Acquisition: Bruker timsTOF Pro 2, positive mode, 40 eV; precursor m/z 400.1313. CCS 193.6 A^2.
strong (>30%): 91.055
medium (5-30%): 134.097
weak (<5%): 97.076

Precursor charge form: [M+H]+
Deduce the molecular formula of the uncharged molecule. C18H20F3N3O2S
Which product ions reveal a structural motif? 91.055 = benzyl/tropylium
Elucidated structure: CC1CN(Cc2ccccc2)CCN1S(=O)(=O)c1ccc(C(F)(F)F)nc1
